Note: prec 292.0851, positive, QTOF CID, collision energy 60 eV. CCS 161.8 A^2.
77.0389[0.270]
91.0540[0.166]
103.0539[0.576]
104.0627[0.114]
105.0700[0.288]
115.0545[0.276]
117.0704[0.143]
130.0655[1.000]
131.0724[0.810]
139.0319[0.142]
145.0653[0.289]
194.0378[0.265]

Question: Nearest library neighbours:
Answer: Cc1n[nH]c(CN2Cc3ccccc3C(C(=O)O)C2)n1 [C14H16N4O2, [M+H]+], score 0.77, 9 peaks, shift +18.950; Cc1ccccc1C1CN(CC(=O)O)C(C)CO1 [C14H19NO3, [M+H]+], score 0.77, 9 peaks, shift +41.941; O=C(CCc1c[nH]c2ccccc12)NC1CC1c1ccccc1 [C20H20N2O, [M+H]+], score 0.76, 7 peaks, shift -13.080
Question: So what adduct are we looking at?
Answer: [M+H-H2O]+
Question: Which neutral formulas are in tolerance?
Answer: C14H16ClN3O3 (+1.2 ppm), C10H14F3N5OS (+4.1 ppm), C12H21ClNO4P (-4.2 ppm); 51 CHNOPSFCl formulas within 10 ppm
Question: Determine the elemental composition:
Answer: C14H16ClN3O3
Question: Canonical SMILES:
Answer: CCc1nonc1NC(=O)COc1cc(C)c(Cl)c(C)c1
